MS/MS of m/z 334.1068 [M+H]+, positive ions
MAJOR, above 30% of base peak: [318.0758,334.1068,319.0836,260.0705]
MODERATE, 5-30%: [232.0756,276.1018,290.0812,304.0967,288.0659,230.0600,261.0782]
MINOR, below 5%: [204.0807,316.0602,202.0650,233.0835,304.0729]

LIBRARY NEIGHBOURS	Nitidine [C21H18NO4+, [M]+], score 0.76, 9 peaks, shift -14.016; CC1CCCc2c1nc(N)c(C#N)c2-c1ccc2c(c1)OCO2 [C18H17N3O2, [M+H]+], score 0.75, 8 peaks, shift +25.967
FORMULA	C20H15NO4
FRAGMENTS	319.0836 C19H13NO4+; 318.0758 C19H12NO4+; 260.0705 C17H10NO2+
NEUTRAL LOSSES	CH3 (a methyl radical) to 319.0836
GROUPS	aniline nitrogen; benzene ring
NAME	Dihydrosanguinarine
SMILES	CN1Cc2c(ccc3c2OCO3)-c2ccc3cc4c(cc3c21)OCO4
MAIN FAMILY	Papaveraceae
INSTRUMENT	Orbitrap ID-X, MSn scans merged into one pseudo-MS2
COLLISION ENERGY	merged NCE 20/40/45/60
